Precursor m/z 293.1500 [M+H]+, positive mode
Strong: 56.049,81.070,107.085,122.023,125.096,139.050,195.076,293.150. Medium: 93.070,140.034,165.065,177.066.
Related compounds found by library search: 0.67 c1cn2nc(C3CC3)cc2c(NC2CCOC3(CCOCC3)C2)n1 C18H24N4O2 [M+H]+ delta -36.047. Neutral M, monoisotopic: 292.1423. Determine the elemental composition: C15H20N2O4. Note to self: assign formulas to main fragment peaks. 195.076 C9H11N2O3+; 165.065 C8H9N2O2+; 139.050 C6H7N2O2+; 125.096 C8H13O+; 122.023 C6H4NO2+; 107.085 C8H11+; 81.070 C6H9+; 56.049 C3H6N+. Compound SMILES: O=C(NC1CCOC2(CCOCC2)C1)c1cncc(O)c1. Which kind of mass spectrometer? Orbitrap ID-X. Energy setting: NCE 30.
